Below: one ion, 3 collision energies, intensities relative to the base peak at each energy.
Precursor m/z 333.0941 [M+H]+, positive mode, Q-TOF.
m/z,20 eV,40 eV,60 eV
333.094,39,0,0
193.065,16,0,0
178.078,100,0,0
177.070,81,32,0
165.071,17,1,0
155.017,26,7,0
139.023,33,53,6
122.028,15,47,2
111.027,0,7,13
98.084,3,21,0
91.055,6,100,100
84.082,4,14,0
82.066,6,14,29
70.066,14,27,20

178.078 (C6H14N2O2S+) rules the low-energy spectrum, and 91.055 (C7H7+) rules the high-energy one.
Product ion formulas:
178.078 C6H14N2O2S+; 177.070 C6H13N2O2S+; 155.017 C7H7O2S+; 139.023 C7H7OS+; 122.028 C3H8NO2S+; 111.027 C6H7S+; 98.084 C5H10N2+; 91.055 C7H7+
Based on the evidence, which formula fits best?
C13H20N2O4S2
Any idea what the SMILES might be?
Cc1ccc(S(=O)(=O)N(CCNS(C)(=O)=O)C2CC2)cc1
